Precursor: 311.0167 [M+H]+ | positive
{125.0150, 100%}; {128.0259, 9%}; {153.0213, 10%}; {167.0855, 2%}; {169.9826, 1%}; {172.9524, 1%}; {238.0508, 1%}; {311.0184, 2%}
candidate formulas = C9H11FN2O5S2 (+0.3 ppm), C15H9F3S2 (-1.1 ppm), C14H12Cl2N2S (-1.3 ppm), C9H11O10P (+1.4 ppm); 43 CHNOPSFCl formulas within 5 ppm
formula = C14H12Cl2N2S
precursor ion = C14H13Cl2N2S+
smiles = S=C(NCc1cccc(Cl)c1)Nc1ccc(Cl)cc1
instrument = Orbitrap ID-X
collision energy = NCE 30%
